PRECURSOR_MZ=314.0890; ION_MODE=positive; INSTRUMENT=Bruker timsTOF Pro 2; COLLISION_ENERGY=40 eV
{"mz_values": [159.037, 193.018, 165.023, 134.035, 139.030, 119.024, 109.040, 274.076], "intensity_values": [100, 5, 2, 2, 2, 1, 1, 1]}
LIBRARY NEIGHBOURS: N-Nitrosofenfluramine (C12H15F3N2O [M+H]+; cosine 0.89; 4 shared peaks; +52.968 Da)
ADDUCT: [M+H]+
NEUTRAL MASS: 313.0809
CANDIDATE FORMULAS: C11H12FN5O5 (-1.7 ppm), C15H7N9 (-2.3 ppm), C12H13F2N5OS (+2.7 ppm), C13H14F2N3O2P (+8.2 ppm); 50 CHNOPSFCl formulas within 10 ppm
FORMULA: C12H13F2N5OS
SMILES: Cn1ncc(C(=O)Nc2nc(C3(C)CC3)ns2)c1C(F)F
